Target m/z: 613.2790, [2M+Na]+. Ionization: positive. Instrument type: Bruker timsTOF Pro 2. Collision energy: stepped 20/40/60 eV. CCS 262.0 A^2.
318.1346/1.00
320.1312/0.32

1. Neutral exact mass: 295.1451
2. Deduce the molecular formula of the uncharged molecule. C15H22ClN3O
